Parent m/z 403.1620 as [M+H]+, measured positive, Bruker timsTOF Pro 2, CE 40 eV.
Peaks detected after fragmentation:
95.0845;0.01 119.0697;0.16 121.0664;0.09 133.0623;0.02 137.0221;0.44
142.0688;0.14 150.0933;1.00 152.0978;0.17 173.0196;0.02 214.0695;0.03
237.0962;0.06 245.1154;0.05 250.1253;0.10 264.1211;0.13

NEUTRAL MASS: 402.1555
PRECURSOR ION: C22H22F3N2O2+
FRAGMENTS: 250.1253 C14H17FNO2+; 237.0962 C13H13F2NO+; 137.0221 C5H4F3O+
FORMULA: C22H21F3N2O2
RDBE: 12
GROUPS: amide, methoxy, benzene ring, indole, trifluoromethyl
SMILES: COc1ccc(C(CNC(=O)C2CC2C(F)(F)F)c2c[nH]c3ccccc23)cc1
